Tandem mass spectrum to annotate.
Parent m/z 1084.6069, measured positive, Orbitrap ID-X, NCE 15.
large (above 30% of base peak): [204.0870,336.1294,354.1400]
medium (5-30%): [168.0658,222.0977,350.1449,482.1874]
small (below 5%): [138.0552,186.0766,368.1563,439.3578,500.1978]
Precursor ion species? [M+H]+. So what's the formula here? C55H89NO20. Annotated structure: CC(=O)NC1C(OC2CCC3(C)C(CCC4(C)C3CC=C3C5CC(C)(C)CCC5(C(=O)OC5OCC(O)C(O)C5O)CCC34C)C2(C)C)OC(COC2OC(C)C(O)C(OC3OC(C)C(O)C(O)C3O)C2O)C(O)C1O.
